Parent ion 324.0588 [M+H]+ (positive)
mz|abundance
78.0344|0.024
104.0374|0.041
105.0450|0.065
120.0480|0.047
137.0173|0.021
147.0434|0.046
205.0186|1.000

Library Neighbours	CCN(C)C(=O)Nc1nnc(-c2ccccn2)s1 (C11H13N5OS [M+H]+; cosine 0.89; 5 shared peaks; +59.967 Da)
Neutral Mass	323.0511
Formula	C12H13N5O2S2
Smiles	O=C(Nc1nnc(-c2ccccn2)s1)N1CCS(=O)CC1
Instrument	Bruker timsTOF Pro 2
Collision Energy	40 eV
Ccs	169.8
